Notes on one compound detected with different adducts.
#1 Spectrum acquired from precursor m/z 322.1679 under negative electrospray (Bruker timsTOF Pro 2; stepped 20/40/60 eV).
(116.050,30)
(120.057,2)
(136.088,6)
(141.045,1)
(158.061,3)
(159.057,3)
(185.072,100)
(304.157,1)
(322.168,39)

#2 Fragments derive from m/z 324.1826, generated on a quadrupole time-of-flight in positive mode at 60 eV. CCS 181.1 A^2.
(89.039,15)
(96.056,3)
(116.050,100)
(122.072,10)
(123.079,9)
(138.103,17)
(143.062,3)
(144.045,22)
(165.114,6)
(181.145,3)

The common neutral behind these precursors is 323.1752 from 322.1679 as [M-H]-; 323.1753 from 324.1826 as [M+H]+.
{"formula": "C18H21N5O", "fragments": "from the [M+H]+ precursor, 165.114 C8H13N4+; 144.045 C9H6NO+; 138.103 C7H12N3+; 122.072 C6H8N3+; 116.050 C8H6N+", "smiles": "CC(C)c1nnc2n1CCN(C(=O)c1cccc3cc[nH]c13)C2C"}
